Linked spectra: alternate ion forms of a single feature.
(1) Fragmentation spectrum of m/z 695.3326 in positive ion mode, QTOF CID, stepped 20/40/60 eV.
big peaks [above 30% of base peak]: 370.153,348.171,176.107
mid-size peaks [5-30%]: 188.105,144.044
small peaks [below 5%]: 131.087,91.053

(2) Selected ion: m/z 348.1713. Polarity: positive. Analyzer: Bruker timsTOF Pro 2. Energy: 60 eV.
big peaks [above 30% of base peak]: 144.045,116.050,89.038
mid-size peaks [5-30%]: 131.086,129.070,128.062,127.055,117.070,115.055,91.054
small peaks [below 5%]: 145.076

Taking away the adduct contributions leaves 347.1627 from 695.3326 as [2M+H]+, 347.1640 from 348.1713 as [M+H]+.
{"formula": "C21H21N3O2", "fragments": "from the [2M+H]+ precursor, 348.171 C21H22N3O2+, 188.105 C12H14NO+, 176.107 C11H14NO+, 144.044 C9H6NO+, 91.053 C7H7+", "smiles": "c1c(C(=O)NCC2CC(=O)N(C)C2c2ccccc2)ccc(C)c1C#N"}
